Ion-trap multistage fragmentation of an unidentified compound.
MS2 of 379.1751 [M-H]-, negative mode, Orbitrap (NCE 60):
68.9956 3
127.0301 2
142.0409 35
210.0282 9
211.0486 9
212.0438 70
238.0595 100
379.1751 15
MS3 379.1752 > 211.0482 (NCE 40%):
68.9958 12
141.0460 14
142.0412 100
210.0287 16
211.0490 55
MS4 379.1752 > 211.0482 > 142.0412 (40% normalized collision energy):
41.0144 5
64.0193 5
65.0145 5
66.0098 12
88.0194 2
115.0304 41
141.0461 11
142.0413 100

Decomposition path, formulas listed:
C19H22F3N4O- -(C9H16N2O)-> C10H6F3N2-
formula: C19H23F3N4O
smiles: FC(F)(F)c1nc(NC2CCN(CC3CCCO3)CC2)c2ccccc2n1
